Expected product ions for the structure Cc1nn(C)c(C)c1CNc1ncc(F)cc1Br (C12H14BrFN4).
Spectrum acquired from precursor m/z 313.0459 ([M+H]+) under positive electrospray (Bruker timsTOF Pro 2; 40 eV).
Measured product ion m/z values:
ProductMz  Height
82.065  0.062
94.065  0.036
95.073  0.027
96.081  0.031
111.092  0.314
123.036  0.031
123.092  1.000
202.962  0.234
Collision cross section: 160.5
